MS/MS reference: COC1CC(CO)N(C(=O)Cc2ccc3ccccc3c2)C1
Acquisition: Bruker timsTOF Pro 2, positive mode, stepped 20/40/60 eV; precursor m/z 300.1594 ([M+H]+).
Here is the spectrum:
Intense [over 30%]: 132.1025 [C6H14NO2+]	141.0709 [C11H9+]	300.1596 [C18H22NO3+]
Moderate [5 to 30%]: 82.0656 [C5H8N+]	100.0762 [C5H10NO+]	114.0916 [C6H12NO+]	115.0550
Faint [up to 5%]: 282.1492 [C18H20NO2+]
